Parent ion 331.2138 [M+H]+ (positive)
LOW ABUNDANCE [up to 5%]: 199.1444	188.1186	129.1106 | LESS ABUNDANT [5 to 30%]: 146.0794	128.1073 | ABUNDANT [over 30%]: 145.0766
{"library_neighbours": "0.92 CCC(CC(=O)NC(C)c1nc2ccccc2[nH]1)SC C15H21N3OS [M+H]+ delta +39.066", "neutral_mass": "330.2056", "formula": "C18H26N4O2", "fragments": "199.1444 C10H19N2O2+; 188.1186 C11H14N3+; 145.0766 C9H9N2+; 128.1073 C7H14NO+", "groups": "amide, tertiary amine, benzene ring, morpholine, imidazole", "smiles": "c12ccccc1n(C)c(CN(C)CC(=O)N1CC(C)OC(C)C1)n2", "instrument": "Bruker timsTOF Pro 2", "collision_energy": "40 eV", "ccs": "185.5"}
